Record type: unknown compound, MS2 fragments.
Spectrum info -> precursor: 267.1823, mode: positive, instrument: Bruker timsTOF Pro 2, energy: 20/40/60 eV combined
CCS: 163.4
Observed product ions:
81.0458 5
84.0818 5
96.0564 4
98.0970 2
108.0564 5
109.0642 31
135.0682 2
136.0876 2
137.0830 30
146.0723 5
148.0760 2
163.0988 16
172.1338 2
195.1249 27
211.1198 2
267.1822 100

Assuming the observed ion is [M+H]+, M is 267.1823 - 1.0073 = 266.1750 Da.
10 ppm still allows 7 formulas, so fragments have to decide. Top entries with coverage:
C10H23FN4O3 -1.5 ppm, 73%
C13H22N4O2 +2.8 ppm, 96%
C11H27N2O3P -3.4 ppm, 76%
C12H27ClN2O2 -4.1 ppm, 60%
Fragments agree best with C13H22N4O2, which has 5 rings plus double bonds and a +2.8 ppm error.
Reading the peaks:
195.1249 C9H15N4O+, loss of C4H8O
163.0988 C8H11N4+, loss of C5H12O2
146.0723 C8H8N3+, loss of C5H15NO2
137.0830 C6H9N4+, loss of C7H14O2
109.0642 C7H9O+, loss of C6H14N4O
108.0564 C5H6N3+, loss of C8H17NO2
84.0818 C5H10N+, loss of C8H13N3O2
Each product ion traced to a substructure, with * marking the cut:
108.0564 *Cc1nccc(N)n1
All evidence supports C13H22N4O2 with the connectivity COCC1CN(Cc2nccc(N)n2)CC(C)(C)O1.
Because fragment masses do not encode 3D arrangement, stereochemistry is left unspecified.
